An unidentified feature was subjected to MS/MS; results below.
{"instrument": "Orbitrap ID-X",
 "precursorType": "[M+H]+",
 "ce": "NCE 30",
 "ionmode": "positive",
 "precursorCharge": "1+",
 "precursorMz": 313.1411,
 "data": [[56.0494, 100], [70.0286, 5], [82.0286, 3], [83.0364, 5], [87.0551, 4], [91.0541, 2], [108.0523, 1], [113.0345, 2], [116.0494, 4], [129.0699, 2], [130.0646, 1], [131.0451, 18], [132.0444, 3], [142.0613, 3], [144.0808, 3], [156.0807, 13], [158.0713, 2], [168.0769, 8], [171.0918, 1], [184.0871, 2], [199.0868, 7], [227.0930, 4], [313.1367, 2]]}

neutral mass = 312.1335
precursor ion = C15H17N6O2+
fragments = 168.0769 C7H10N3O2+, 83.0364 C4H5NO+, 56.0494 C3H6N+
formula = C15H16N6O2
rdbe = 11
groups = urea, benzene ring
smiles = O=C1NCCN1C(=O)N1CC(n2cc(-c3ccccc3)nn2)C1
